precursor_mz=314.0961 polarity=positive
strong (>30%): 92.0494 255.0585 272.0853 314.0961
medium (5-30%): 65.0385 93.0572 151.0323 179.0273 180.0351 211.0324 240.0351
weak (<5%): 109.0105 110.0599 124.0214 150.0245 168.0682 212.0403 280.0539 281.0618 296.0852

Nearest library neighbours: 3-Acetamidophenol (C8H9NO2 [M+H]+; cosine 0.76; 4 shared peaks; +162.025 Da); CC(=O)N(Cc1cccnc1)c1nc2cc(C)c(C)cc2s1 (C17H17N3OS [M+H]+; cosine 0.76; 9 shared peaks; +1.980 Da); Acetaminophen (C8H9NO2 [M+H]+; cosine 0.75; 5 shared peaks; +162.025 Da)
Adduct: [M+H]+
Formula: C16H15N3O2S
Which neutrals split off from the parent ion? C2H2O (ketene) to 272.0853
What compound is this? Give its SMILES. COc1cccc2sc(N(Cc3cccnc3)C(C)=O)nc12
MS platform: Orbitrap ID-X, MSn scans merged into one pseudo-MS2
Which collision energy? merged NCE 20/30/40/60
